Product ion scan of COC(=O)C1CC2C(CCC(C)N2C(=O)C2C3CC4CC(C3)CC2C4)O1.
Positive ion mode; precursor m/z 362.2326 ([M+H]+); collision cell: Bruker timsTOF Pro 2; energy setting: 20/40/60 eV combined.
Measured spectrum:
STRONG (30-100%)	135.1176 200.1291
MEDIUM (5-30%)	93.0705 140.1076 163.1125 182.1182 362.2340
WEAK (0-5%)	79.0546 107.0862
